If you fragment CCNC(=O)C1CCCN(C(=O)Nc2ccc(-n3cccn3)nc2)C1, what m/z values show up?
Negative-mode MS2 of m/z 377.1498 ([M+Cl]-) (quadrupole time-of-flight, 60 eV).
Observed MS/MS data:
MAJOR (30-100%): 86.061; 155.119
MODERATE (5-30%): 159.067
